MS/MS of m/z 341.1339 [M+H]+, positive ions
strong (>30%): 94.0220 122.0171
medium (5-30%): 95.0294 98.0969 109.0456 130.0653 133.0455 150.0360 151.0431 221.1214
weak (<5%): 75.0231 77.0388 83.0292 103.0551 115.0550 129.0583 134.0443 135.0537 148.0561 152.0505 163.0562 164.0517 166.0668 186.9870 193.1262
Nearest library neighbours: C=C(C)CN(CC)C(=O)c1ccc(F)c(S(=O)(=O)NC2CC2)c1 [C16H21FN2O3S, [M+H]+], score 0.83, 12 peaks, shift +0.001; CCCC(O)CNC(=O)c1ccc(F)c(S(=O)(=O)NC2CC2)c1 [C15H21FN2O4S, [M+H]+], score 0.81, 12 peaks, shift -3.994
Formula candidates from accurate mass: C16H19ClF2N4 (0.0 ppm), C16H21FN2O3S (+2.7 ppm), C9H22ClN8O2P (-7.5 ppm), C13H22F6OS (-8.6 ppm); 69 CHNOPSFCl formulas within 10 ppm
Q: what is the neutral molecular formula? C16H21FN2O3S
Assign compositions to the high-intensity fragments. 122.0171 C7H3FO+, 109.0456 C7H6F+, 98.0969 C6H12N+, 95.0294 C6H4F+, 94.0220 C6H3F+
Translate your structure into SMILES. O=C(c1ccc(F)c(S(=O)(=O)NC2CC2)c1)N1CCCCCC1
Can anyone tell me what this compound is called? 5-(azepane-1-carbonyl)-N-cyclopropyl-2-fluorobenzene-1-sulfonamide
Which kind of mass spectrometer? Bruker timsTOF Pro 2
CE: 60 eV
Collision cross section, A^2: 180.3
